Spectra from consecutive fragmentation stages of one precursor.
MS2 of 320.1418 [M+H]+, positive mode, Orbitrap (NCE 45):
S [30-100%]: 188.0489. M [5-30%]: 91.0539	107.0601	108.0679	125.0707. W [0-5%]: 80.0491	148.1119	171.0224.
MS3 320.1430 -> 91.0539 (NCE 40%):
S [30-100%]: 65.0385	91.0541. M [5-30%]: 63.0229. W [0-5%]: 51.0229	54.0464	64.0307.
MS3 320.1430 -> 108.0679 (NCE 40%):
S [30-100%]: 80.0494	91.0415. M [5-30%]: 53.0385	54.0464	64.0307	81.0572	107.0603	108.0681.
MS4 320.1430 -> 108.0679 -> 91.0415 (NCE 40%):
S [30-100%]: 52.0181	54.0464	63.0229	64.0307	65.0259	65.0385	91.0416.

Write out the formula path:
C16H22N3O2S+ -(C9H15N3O2S)-> C7H7+
C16H22N3O2S+ -(C10H14NO2S)-> C6H8N2+ -(H3N)-> C6H5N+
Q: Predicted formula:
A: C16H21N3O2S
Q: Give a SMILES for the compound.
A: Cc1cc(S(=O)(=O)NC(C)CCc2ccccc2)cnc1N
